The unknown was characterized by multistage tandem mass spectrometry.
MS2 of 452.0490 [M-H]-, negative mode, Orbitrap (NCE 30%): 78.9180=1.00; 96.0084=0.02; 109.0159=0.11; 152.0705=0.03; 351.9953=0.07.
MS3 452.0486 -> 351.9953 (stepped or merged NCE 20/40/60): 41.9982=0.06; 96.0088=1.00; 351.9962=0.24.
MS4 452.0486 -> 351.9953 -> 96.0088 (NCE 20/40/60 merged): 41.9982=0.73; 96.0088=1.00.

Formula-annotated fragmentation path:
C23H19BrNO4- -(C5H8O2)-> C18H11BrNO2- -(C14H9Br)-> C4H2NO2-
What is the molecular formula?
C23H20BrNO4
Assign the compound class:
Aryltetralin lignans
Top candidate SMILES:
O=C1C2C3c4ccccc4C(Br)(c4ccccc43)C2C(=O)N1C(C(=O)O)C(C)C
